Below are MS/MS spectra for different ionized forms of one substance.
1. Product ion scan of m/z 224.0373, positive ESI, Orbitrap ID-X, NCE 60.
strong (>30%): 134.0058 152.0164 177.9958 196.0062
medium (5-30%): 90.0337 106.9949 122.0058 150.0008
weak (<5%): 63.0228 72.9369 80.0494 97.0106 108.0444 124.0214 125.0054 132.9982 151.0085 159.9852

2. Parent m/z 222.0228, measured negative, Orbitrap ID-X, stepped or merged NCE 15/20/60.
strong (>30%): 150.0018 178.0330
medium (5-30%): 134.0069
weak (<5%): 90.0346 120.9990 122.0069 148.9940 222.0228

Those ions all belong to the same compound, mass 223.0300 from 224.0373 as [M+H]+; 223.0301 from 222.0228 as [M-H]-.
Candidate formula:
C10H9NO3S
Assign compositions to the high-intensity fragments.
from the [M-H]- precursor, 178.0330 C9H8NOS-; 150.0018 C7H4NOS-; 134.0069 C7H4NS-; 120.9990 C6H3NS-
Give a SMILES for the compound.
CCOc1ccnc2sc(C(=O)O)cc12
